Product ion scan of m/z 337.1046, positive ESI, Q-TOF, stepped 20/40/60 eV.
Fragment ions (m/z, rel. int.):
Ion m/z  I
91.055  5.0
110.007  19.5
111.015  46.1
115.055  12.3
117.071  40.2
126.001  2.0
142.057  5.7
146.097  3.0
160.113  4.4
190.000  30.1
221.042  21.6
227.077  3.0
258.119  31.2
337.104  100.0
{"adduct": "[M+H]+", "neutral_mass": "336.0966", "formula": "C16H20N2O2S2", "fragments": "258.119 C15H18N2S+, 190.000 C6H8NO2S2+, 142.057 C6H10N2S+, 117.071 C9H9+, 115.055 C9H7+, 111.015 C5H5NS+, 110.007 C5H4NS+, 91.055 C7H7+", "smiles": "CN(Cc1csc(CS(C)(=O)=O)n1)C1Cc2ccccc2C1", "name": "N-{[2-(methanesulfonylmethyl)-1,3-thiazol-4-yl]methyl}-N-methyl-2,3-dihydro-1H-inden-2-amine"}
